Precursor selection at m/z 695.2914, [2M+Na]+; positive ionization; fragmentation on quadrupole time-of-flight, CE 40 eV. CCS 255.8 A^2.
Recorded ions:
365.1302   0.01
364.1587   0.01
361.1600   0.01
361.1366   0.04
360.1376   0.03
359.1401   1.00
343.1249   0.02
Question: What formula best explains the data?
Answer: C17H24N2O3S
Question: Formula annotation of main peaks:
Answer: 359.1401 C17H24N2NaO3S+
